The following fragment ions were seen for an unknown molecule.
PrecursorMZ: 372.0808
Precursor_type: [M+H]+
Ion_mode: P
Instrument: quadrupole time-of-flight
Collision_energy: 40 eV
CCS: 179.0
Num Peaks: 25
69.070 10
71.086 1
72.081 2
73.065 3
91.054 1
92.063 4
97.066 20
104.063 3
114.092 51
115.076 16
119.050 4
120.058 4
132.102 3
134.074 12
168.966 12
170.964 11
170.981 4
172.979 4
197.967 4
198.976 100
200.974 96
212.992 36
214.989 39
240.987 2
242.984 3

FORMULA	C16H22BrNO4
GROUPS	carboxylic acid, amide, methoxy, benzene ring, aryl bromide
SMILES	COc1ccc(Br)cc1CCC(=O)NC(C)(C)CCC(=O)O
